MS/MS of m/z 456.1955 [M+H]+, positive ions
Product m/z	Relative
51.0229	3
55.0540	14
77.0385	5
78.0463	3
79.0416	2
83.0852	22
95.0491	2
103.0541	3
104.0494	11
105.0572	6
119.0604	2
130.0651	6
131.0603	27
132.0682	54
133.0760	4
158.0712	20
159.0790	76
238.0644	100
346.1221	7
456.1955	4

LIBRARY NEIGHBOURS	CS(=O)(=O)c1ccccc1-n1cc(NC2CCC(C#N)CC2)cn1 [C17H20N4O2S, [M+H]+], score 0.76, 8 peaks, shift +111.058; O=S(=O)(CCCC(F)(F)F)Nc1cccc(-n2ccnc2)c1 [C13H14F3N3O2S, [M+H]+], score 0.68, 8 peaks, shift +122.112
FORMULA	C24H29N3O4S
PRECURSOR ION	C24H30N3O4S+
FRAGMENTS	346.1221 C17H20N3O3S+; 238.0644 C10H12N3O2S+; 132.0682 C8H8N2+; 131.0603 C8H7N2+; 105.0572 C7H7N+; 104.0494 C7H6N+; 83.0852 C6H11+; 55.0540 C4H7+
DIAGNOSTIC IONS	77.0385 = phenyl
GROUPS	amide, methoxy, aniline nitrogen, sulfonamide, benzene ring
SMILES	N1=C(c2cccc(NS(C)(=O)=O)c2)CC(c2ccc(OC)cc2)N1C(=O)C1CCCCC1
INSTRUMENT	Orbitrap ID-X, MSn scans merged into one pseudo-MS2
COLLISION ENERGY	merged NCE 20/30/40/60
